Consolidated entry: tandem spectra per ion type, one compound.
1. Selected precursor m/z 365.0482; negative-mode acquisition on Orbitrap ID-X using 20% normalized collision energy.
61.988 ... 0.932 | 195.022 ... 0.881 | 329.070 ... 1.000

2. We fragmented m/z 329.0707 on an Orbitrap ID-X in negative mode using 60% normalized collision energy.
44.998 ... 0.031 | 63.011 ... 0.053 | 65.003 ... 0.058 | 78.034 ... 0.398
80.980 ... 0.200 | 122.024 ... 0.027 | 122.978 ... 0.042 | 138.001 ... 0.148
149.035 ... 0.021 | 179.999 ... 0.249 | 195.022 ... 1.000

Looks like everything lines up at 330.0788 from 365.0482 as [M+Cl]-, 330.0780 from 329.0707 as [M-H]- neutral.
Formula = C15H14N4O3S
Fragments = from the [M+Cl]- precursor, 329.070 C15H13N4O3S-
Smiles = Cn1c(=O)c2cc(C(=O)NCc3cccnc3)sc2n(C)c1=O
